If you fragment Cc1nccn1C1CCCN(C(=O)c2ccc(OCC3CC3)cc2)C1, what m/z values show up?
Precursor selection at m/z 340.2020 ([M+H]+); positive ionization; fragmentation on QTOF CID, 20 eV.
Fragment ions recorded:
121.0288; 10% <C7H5O2+>
175.0761; 91% <C11H11O2+>
258.1493; 41% <C16H20NO2+>
340.2023; 100% <C20H26N3O2+>
CCS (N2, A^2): 193.8
